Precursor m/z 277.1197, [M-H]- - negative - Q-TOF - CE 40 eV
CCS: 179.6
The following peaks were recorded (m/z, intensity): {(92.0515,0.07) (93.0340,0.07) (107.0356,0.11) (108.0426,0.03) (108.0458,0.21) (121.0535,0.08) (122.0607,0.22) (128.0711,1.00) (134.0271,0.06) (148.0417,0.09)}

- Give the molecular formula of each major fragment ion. 148.0417 C8H6NO2-; 128.0711 C6H10NO2-; 122.0607 C7H8NO-; 121.0535 C7H7NO-; 108.0458 C6H6NO-
- Deduce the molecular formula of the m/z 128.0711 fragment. C6H10NO2-
- Which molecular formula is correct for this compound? C14H18N2O4
- How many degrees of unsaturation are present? 7
- What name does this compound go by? 1-[2-(3-methyl-2-oxo-1,2-dihydropyridin-1-yl)acetyl]piperidine-4-carboxylic acid
- Translate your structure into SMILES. Cc1cccn(CC(=O)N2CCC(C(=O)O)CC2)c1=O
